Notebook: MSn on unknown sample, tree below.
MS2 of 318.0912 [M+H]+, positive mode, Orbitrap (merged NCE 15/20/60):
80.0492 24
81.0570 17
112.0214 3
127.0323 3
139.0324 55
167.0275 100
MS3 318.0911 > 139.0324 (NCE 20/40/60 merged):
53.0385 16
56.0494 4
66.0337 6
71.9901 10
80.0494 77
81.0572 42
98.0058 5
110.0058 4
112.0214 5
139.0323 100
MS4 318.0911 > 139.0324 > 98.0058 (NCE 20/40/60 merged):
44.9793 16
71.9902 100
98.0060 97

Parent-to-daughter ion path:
C15H16N3O3S+ -(C9H9NO3)-> C6H7N2S+ -(C2H3N)-> C4H4NS+
Q: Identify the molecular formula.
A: C15H15N3O3S
Q: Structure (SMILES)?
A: O(C)C(=O)c1ccccc1NC(=O)CSc1nccc(C)n1
